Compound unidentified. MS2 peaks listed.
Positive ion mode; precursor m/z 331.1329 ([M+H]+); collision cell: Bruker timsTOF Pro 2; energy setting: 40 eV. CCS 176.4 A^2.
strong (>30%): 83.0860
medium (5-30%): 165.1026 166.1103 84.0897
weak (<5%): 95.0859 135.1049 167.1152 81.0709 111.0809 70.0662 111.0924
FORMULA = C14H22N2O5S
SMILES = CCCC(C(=O)O)S(=O)(=O)Cc1noc(C2CCCCC2)n1
NAME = 2-[(5-cyclohexyl-1,2,4-oxadiazol-3-yl)methanesulfonyl]pentanoic acid
